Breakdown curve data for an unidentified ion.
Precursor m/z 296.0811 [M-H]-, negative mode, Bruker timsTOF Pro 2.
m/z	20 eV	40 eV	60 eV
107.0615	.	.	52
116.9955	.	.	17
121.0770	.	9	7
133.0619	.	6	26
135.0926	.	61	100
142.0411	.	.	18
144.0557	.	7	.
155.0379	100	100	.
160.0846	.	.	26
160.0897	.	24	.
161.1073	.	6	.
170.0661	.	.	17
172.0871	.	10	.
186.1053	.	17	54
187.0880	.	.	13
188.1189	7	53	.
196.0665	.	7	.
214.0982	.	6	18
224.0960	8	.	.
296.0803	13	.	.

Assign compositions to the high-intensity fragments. 214.0982 C12H12N3O-, 188.1189 C11H14N3-, 187.0880 C11H11N2O-, 155.0379 C7H8ClN2-, 142.0411 C8H4N3-, 107.0615 C6H7N2-. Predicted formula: C13H16ClN3O3. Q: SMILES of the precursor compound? CC(C)c1ncc(Cl)c(C(=O)N2CCCC2C(=O)O)n1.
